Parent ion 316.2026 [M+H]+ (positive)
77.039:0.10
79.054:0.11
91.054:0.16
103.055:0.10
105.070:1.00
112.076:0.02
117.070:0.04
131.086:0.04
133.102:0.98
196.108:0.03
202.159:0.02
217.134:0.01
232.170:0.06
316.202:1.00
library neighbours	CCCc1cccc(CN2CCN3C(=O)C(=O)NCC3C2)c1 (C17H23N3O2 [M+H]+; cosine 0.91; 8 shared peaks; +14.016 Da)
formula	C18H25N3O2
precursor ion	C18H26N3O2+
fragments	133.102 C10H13+; 105.070 C8H9+; 91.054 C7H7+
diagnostic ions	91.054 = benzyl/tropylium, 77.039 = phenyl
smiles	CCc1ccc(CCN2CC(C)OC(c3nnc(C)o3)C2)cc1
instrument	Bruker timsTOF Pro 2
collision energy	stepped 20/40/60 eV
ccs	181.1
